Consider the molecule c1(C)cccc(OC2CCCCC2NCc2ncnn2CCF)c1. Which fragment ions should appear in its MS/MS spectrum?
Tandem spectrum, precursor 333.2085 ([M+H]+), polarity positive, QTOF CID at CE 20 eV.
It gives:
m/z (Th),relative abundance,annotation
81.071,3,C6H9+
110.097,22,C7H12N+
116.062,10,C4H7FN3+
189.128,3,C13H17O+
218.155,100,C14H20NO+
225.151,14,C11H18FN4+
333.209,23,C18H26FN4O+
Ion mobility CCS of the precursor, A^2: 182.8
